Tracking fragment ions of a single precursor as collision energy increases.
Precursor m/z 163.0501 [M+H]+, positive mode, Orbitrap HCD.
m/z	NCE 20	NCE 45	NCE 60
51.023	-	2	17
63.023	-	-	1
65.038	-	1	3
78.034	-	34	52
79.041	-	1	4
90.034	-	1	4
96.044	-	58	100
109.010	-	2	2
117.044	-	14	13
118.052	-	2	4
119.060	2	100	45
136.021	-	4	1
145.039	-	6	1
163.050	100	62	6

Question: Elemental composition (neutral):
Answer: C8H6N2O2
Question: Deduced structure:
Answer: O=C(O)c1cccc2nccn12
